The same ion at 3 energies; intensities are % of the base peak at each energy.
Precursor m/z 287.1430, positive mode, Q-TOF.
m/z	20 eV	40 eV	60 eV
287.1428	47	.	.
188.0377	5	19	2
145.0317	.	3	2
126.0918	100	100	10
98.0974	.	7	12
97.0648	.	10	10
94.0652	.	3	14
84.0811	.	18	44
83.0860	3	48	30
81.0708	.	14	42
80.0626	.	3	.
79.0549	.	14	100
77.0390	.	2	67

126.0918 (C7H12NO+) is most intense at low collision energy but is overtaken by 79.0549 (C6H7+) at high collision energy.
The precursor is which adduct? [M+H]+
Empirical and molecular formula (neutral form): C13H22N2O3S
Structure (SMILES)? CC1CCN(C(=O)N2CC3CCS(=O)(=O)C3C2)CC1
